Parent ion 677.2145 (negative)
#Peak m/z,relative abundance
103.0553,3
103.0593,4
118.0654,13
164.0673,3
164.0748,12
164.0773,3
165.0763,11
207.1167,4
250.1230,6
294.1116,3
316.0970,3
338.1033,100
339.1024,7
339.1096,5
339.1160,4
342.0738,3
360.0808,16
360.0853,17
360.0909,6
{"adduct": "[2M-H]-", "formula": "C19H17NO5", "rdbe": "12", "smiles": "O=C(CC1OC(=O)c2ccccc21)NC(Cc1ccccc1)C(=O)O", "instrument": "Bruker timsTOF Pro 2", "collision_energy": "stepped 20/40/60 eV", "ccs": "246.4"}
